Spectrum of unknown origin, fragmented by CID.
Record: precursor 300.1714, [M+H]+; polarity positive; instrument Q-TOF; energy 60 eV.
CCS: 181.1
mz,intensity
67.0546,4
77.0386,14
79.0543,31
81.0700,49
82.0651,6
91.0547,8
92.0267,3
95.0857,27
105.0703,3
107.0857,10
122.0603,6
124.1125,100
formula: C17H21N3O2
rdbe: 9
groups: methoxy, secondary amine, benzene ring, pyrrolidine
name: 3-[3-(4-methoxyphenyl)-1,2,4-oxadiazol-5-yl]-2-azaspiro[4.4]nonane
smiles: COc1ccc(-c2noc(C3CC4(CCCC4)CN3)n2)cc1
